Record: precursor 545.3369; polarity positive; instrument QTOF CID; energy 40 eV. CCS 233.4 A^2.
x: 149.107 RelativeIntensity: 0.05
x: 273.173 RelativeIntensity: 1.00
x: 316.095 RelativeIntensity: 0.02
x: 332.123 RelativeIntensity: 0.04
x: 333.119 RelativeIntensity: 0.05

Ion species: [2M+H]+
Which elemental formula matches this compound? C15H20N4O
Assign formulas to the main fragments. 273.173 C15H21N4O+, 149.107 C9H13N2+
Determine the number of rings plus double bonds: 8
Structure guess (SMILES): Cc1cc(C2CCCN(C(=O)C3(C#N)CCC3)C2)n[nH]1
Name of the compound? 1-[3-(5-methyl-1H-pyrazol-3-yl)piperidine-1-carbonyl]cyclobutane-1-carbonitrile
